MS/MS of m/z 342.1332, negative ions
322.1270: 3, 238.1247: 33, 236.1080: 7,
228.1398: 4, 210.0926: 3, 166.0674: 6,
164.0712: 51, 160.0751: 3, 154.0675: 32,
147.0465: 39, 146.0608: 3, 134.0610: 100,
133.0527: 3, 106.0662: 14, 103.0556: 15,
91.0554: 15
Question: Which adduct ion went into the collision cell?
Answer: [M-H]-
Question: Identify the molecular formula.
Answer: C17H20F3NO3
Question: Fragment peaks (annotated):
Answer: 236.1080 C16H14NO-, 228.1398 C15H18NO-, 164.0712 C9H10NO2-, 154.0675 C8H9FNO-, 134.0610 C8H8NO-, 106.0662 C7H8N-, 103.0556 C8H7-, 91.0554 C7H7-
Question: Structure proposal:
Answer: O=C(NC(Cc1ccccc1)C(=O)O)C1CCCCC1C(F)(F)F
Question: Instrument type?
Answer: Bruker timsTOF Pro 2
Question: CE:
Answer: 40 eV
Question: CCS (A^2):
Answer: 176.8
